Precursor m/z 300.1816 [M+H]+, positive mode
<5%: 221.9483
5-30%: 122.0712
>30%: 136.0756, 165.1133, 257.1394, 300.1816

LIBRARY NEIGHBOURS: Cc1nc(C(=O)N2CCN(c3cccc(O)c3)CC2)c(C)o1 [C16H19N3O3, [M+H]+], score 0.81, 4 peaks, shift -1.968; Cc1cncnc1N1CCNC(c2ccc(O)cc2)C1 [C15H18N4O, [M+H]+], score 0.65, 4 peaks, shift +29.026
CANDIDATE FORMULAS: C16H29NS2 (+0.6 ppm), C16H21N5O (-1.0 ppm), C8H25N7O3S (+1.2 ppm), C15H25NO5 (+3.5 ppm), C13H27F2NO2S (+4.2 ppm); 9 CHNOPSFCl formulas within 5 ppm
FORMULA: C16H21N5O
FRAGMENTS: 257.1394 C14H17N4O+, 165.1133 C8H13N4+, 136.0756 C8H10NO+, 122.0712 C6H8N3+
SMILES: Cc1cc(C)c(CNc2ncnc3c2CN(C)CC3)c(=O)[nH]1
NAME: 4,6-dimethyl-3-[({6-methyl-5H,6H,7H,8H-pyrido[4,3-d]pyrimidin-4-yl}amino)methyl]-1,2-dihydropyridin-2-one
INSTRUMENT: Orbitrap ID-X
COLLISION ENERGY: NCE 20
